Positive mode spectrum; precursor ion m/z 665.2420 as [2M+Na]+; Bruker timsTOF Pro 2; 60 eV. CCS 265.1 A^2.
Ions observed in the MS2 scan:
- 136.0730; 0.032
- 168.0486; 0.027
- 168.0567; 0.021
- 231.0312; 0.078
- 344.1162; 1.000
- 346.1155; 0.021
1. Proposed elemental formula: C14H19N5O2S
2. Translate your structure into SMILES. COc1ccc(-n2cnnc2SC(C)C(=O)NC(C)C)cn1
3. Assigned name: 2-{[4-(6-methoxypyridin-3-yl)-4H-1,2,4-triazol-3-yl]sulfanyl}-N-(propan-2-yl)propanamide
